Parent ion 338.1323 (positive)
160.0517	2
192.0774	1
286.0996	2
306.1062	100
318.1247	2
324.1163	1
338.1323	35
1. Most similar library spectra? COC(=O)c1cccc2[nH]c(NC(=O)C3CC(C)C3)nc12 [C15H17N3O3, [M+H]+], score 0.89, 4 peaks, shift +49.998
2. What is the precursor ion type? [M+H]+
3. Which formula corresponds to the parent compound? C16H17F2N3O3
4. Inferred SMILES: FC1(F)CCC(C(=O)Nc2nc3c(C(=O)OC)cccc3[nH]2)CC1
5. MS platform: Bruker timsTOF Pro 2
6. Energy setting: 20 eV
7. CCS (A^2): 181.6
